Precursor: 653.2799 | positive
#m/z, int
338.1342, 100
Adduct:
[2M+Na]+
Determine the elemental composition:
C16H20F3NO2
Instrument:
Bruker timsTOF Pro 2
Collision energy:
40 eV
Collision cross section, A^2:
248.1
